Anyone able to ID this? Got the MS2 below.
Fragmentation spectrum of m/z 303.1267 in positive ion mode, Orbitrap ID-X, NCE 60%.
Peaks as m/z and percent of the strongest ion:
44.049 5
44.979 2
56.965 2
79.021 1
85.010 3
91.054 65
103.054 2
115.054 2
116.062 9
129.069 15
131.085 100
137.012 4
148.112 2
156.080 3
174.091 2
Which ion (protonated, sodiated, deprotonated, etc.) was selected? [M+H]+. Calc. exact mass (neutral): 302.1201. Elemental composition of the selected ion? C15H19N4OS+. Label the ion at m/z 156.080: C11H10N+. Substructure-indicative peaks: 91.054 = benzyl/tropylium. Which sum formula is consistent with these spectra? C15H18N4OS. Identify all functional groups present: urea; benzene ring. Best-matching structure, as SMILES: CC(NC(=O)N1Cc2ccccc2CC1C)c1csnn1.
